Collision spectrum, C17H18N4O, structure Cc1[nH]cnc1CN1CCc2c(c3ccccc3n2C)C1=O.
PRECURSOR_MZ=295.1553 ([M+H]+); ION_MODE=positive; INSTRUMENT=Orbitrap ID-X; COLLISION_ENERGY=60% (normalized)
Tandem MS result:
• 95.0603 → 999
• 158.0964 → 727
• 146.0964 → 273
• 201.1022 → 252
• 173.1075 → 209
• 143.0730 → 133
• 54.0338 → 87
• 172.0758 → 80
• 144.0808 → 75
• 42.0339 → 37
• 183.0918 → 37
• 131.0730 → 26
• 172.0997 → 23
• 157.0887 → 20
